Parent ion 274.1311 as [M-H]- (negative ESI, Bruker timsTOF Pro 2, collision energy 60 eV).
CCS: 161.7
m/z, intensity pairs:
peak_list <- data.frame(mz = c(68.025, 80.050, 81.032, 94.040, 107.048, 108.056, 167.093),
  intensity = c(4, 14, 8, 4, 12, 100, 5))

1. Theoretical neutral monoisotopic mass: 275.1382
2. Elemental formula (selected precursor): C13H16N5O2-
3. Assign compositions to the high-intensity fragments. 167.093 C7H11N4O-, 108.056 C5H6N3-, 94.040 C4H4N3-, 80.050 C5H6N-, 68.025 C2H2N3-
4. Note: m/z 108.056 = C5H6N3-
5. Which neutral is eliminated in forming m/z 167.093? C6H5NO
6. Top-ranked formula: C13H17N5O2
7. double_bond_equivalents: 8
8. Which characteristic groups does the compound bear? amide
9. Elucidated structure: Cc1cc[nH]c1C(=O)NCC1CCC(c2ncn[nH]2)O1
10. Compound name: 3-methyl-N-{[(2R,5S)-5-(1H-1,2,4-triazol-5-yl)oxolan-2-yl]methyl}-1H-pyrrole-2-carboxamide
